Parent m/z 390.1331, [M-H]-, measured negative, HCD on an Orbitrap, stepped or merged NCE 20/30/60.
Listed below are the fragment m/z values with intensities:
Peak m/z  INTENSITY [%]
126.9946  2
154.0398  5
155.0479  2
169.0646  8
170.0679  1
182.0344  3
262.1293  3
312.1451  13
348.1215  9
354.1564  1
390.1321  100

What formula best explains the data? C18H22ClN5O3. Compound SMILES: c1(-n2ncc(C(=O)N3CCN(CCO)CC3)c2NC(C)=O)ccccc1Cl.
